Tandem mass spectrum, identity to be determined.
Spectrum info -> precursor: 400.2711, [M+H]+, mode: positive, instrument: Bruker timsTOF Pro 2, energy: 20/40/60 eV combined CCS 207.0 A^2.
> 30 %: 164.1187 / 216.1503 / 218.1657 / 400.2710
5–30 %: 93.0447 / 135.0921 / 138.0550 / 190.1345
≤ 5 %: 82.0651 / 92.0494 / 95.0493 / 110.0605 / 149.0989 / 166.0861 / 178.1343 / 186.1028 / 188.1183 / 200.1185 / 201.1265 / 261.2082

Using [M+H]+, the arithmetic 400.2711 - 1.0073 gives 399.2638 Da for M.
With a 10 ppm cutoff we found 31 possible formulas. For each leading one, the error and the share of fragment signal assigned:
C22H33N5O2 +1.0 ppm, 99%
C19H34FN5O3 -1.9 ppm, 96%
C20H32F3N5 +7.1 ppm, 94%
C27H33N3 -9.1 ppm, 94%
Final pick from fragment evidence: C22H33N5O2, at +1.0 ppm, RDBE 9.
MS2 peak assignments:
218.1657 C13H20N3+, loss of C9H14N2O2
216.1503 C13H18N3+, loss of C9H16N2O2
190.1345 C11H16N3+, loss of C11H18N2O2
164.1187 C9H14N3+, loss of C13H20N2O2
138.0550 C7H8NO2+, loss of C15H26N4
135.0921 C8H11N2+, loss of C14H23N3O2
93.0447 C5H5N2+, loss of C17H29N3O2
Structural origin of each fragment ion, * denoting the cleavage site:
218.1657 *C1CCN(c2cc(C)nc(C(C)C)n2)CC1
216.1503 *C1CCN(c2cc(C)nc(C(C)C)n2)CC1
138.0550 *C(=O)c1oc(CN)cc1C
135.0921 *c1cc(C)nc(C(C)C)n1
Final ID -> CCN(C(=O)c1oc(CN)cc1C)C1CCN(c2cc(C)nc(C(C)C)n2)CC1 | C22H33N5O2
